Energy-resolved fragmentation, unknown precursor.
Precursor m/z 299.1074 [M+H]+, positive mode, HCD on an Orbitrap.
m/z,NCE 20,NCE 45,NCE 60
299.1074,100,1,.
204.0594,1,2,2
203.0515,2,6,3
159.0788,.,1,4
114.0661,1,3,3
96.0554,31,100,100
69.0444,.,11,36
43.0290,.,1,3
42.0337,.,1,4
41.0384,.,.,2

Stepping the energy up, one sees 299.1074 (C14H15N6S+) lose its lead to 96.0554 (C4H6N3+).
FRAGMENTS: 96.0554 C4H6N3+
FORMULA: C14H14N6S
SMILES: Cc1cc(SCc2cnn(C)n2)nc(-c2ccccn2)n1
